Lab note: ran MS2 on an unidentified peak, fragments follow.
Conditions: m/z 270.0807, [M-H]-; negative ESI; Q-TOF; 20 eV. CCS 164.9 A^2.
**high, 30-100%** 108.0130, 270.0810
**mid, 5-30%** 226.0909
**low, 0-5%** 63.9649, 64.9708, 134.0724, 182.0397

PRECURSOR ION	C12H16NO4S-
FRAGMENTS	226.0909 C11H16NO2S-, 108.0130 C2H6NO2S-, 64.9708 HO2S-
NEUTRAL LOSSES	CO2 (carbon dioxide) to 226.0909
FORMULA	C12H17NO4S
GROUPS	carboxylic acid, sulfonamide, benzene ring
SMILES	C(=O)(O)c1ccc(C(C)C)c(S(=O)(=O)N(C)C)c1
